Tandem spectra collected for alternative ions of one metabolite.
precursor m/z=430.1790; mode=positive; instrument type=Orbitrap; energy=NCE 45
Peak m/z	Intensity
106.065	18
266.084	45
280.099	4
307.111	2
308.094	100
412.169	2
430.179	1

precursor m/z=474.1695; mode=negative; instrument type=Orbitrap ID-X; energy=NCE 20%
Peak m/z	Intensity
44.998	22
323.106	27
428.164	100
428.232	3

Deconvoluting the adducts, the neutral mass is 429.1717 from 430.1790 as [M+H]+; 429.1713 from 474.1695 as [M+HCOO]-.
formula	C23H20FN7O
fragments	from the [M+HCOO]- precursor, 428.164 C23H19FN7O-; 323.106 C16H12FN6O-
name	3-[9-(4-FLUOROPHENYL)PYRAZOLO[1,5-A][1,2,4]TRIAZOLO[3,4-C]PYRAZIN-3-YL]-N-[2-(3-PYRIDINYL)ETHYL]PROPANAMIDE
smiles	O=C(CCc1nnc2c3cc(-c4ccc(F)cc4)nn3ccn12)NCCc1cccnc1
